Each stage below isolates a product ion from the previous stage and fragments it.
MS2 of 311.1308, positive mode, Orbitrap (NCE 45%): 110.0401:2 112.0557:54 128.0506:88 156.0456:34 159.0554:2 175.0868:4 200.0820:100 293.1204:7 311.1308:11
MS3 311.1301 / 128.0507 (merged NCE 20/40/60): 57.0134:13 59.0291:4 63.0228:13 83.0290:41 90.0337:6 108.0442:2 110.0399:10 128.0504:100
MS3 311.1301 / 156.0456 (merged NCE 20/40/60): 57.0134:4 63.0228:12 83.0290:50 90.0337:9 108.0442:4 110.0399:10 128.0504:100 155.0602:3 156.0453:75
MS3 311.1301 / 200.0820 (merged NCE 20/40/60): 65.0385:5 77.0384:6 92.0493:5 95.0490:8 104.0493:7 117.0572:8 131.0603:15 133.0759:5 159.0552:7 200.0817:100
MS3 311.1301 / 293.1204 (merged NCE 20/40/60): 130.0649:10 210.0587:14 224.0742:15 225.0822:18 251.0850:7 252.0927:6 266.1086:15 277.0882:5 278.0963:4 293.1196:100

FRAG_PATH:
C17H16FN4O+, minus C6H6FN gives C11H10N3O+
C17H16FN4O+, minus H2O gives C17H14FN4+
{"adduct": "[M+H]+", "formula": "C17H15FN4O", "smiles": "Cc1cc(NC(=O)c2ccc(F)c(C)n2)n(-c2ccccc2)n1"}
